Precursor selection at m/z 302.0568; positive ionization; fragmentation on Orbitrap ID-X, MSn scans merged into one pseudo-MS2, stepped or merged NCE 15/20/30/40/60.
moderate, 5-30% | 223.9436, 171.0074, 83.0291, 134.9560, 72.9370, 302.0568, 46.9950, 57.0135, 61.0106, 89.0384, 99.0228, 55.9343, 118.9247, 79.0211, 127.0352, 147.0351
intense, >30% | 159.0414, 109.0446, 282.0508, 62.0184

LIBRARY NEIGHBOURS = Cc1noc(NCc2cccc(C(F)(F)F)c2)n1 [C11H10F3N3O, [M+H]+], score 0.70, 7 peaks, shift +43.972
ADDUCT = [M+H]+
CANDIDATE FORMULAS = C12H10F3N3OS (-0.5 ppm), C14H14ClF2NS (-2.8 ppm), C15H9F2N3S (+3.3 ppm), C8H17FN3O2PS2 (+3.8 ppm); 28 CHNOPSFCl formulas within 5 ppm
FORMULA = C12H10F3N3OS
FRAGMENTS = 282.0508 C12H10F2N3OS+; 171.0074 C8H5F2S+; 159.0414 C8H6F3+; 127.0352 C7H5F2+; 109.0446 C7H6F+; 89.0384 C7H5+; 46.9950 CH3S+
RDBE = 8
SMILES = Cc1n[nH]c(SCc2cccc(C(F)(F)F)c2)nc1=O
